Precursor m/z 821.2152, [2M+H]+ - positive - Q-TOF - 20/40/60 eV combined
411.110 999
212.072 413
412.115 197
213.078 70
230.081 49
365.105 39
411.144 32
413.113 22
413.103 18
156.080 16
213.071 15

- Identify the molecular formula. C22H19ClN2O4
- Identify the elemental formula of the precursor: C44H39Cl2N4O8+
- Molecular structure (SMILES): O=C(NC(Cc1ccccc1Cl)C(=O)O)c1cccc(OCc2cccnc2)c1
